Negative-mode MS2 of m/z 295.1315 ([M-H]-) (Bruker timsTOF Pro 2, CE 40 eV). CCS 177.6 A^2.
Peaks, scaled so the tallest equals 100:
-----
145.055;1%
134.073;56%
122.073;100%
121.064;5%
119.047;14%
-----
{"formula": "C15H16N6O", "smiles": "Cc1nc(C2CCCN2C(=O)c2ccc(C#N)c(C)n2)n[nH]1"}
